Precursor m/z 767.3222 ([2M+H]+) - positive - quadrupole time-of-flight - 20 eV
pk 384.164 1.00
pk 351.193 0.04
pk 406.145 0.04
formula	C17H20F3N5O2
fragments	384.164 C17H21F3N5O2+
